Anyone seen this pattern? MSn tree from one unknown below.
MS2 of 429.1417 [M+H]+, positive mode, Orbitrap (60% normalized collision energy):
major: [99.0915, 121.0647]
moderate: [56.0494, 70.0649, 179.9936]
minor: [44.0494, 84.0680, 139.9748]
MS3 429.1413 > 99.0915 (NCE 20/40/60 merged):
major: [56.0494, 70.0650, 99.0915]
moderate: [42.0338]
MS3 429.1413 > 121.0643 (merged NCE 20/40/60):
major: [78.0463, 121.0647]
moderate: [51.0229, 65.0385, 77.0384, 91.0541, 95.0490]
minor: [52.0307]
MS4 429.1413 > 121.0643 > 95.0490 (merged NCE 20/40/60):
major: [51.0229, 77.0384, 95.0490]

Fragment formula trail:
C21H25N4O2S2+ -(C16H14N2O2S2)-> C5H11N2+
C21H25N4O2S2+ -(C13H16N4OS2)-> C8H9O+ -(C2H2)-> C6H7O+
Question: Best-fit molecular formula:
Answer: C21H24N4O2S2
Question: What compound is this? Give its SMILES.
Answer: COc1ccc(CNC(=O)N2CCN(Cc3nc(-c4cccs4)cs3)CC2)cc1
